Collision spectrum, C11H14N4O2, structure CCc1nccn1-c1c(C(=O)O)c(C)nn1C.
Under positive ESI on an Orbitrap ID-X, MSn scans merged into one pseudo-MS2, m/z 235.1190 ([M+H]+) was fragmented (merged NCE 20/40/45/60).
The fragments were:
1) [65.0385, 72%]
2) [80.0494, 54%] "C5H6N+"
3) [92.0494, 82%]
4) [95.0603, 31%] "C5H7N2+"
5) [107.0603, 100%] "C6H7N2+"
6) [119.0603, 63%]
7) [162.0662, 80%]
8) [235.1190, 55%] "C11H15N4O2+"
